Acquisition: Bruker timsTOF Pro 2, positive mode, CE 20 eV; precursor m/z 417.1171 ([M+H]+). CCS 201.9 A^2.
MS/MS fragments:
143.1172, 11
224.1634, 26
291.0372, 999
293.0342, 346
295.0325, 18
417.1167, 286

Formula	C17H22ClFN4O3S
Smiles	CC(C)(C)c1nc(CN2CCN(S(=O)(=O)c3ccc(F)c(Cl)c3)CC2)no1
